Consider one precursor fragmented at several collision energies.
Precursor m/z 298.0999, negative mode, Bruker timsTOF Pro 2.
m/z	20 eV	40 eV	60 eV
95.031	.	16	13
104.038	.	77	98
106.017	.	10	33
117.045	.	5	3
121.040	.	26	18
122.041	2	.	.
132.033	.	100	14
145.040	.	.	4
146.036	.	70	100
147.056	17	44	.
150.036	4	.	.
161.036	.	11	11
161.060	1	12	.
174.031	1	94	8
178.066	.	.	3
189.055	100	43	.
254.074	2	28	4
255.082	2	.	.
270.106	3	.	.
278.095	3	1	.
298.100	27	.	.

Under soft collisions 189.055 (C9H7N3O2-) leads; under hard collisions 146.036 (C7H4N3O-) leads.
Question: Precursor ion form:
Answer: [M-H]-
Question: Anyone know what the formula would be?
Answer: C16H14FN3O2
Question: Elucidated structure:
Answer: Cn1cc(C(=O)NCc2cccc(F)c2)c(-c2ccoc2)n1
Question: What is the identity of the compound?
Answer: N-[(3-fluorophenyl)methyl]-3-(furan-3-yl)-1-methyl-1H-pyrazole-4-carboxamide
